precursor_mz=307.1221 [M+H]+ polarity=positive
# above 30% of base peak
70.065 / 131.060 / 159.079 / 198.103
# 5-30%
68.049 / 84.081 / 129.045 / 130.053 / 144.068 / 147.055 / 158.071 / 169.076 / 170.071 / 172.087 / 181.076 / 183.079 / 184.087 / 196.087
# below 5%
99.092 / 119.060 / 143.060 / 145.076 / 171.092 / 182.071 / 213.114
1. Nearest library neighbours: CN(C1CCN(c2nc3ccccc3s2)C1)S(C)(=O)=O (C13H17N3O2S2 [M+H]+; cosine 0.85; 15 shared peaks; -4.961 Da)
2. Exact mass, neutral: 306.1150
3. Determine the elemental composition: C14H18N4O2S
4. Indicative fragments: 70.065 = pyrrolinium (proline/pyrrolidine immonium)
5. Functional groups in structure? sulfonamide, benzene ring, pyrrolidine
6. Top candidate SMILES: CN(C1CCN(c2cnc3ccccc3n2)C1)S(C)(=O)=O
7. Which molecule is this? N-methyl-N-[1-(quinoxalin-2-yl)pyrrolidin-3-yl]methanesulfonamide
8. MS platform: Orbitrap ID-X
9. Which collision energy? NCE 60
